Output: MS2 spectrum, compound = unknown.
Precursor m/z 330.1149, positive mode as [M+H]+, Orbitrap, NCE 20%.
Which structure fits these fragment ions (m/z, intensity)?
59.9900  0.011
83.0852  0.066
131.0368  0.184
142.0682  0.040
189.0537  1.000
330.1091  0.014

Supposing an [M+H]+ ion, M works out to 330.1149 - 1.0073 = 329.1076 Da.
5 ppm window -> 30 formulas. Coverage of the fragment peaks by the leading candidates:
C13H20ClN5OS -0.3 ppm, 100%
C12H20N5O2PS +0.3 ppm, 100%
C8H17F2N7O3S -1.6 ppm, 100%
C11H16FN7O2S +1.8 ppm, 100%
C18H19NO3S -2.9 ppm, 100%
Fragment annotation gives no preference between C13H20ClN5OS and C18H19NO3S; C13H20ClN5OS is the formula (-0.3 ppm, RDBE 6).
Top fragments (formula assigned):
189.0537 C6H10ClN4O+, loss of C7H11NS
142.0682 C7H12NS+, loss of C6H9ClN4O
131.0368 C5H8ClN2+, loss of C8H13N3OS
83.0852 C6H11+, loss of C7H10ClN5OS
Match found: C13H20ClN5OS / Cc1nn(C)c(C(=O)NNC(=S)NC2CCCCC2)c1Cl
